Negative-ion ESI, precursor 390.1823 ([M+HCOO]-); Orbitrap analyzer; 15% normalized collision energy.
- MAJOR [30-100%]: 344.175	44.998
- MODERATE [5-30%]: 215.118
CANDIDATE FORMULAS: C22H23N3O (0.0 ppm), C14H24F5N3O (+0.4 ppm), C10H26F2N7O2P (-3.7 ppm), C15H20FN9 (+4.4 ppm); 19 CHNOPSFCl formulas within 5 ppm
FORMULA: C22H23N3O
GROUPS: amide; benzene ring; indole
NAME: N,N-bis(1H-indol-4-ylmethyl)butanamide
SMILES: CCCC(=O)N(Cc1cccc2[nH]ccc12)Cc1cccc2[nH]ccc12
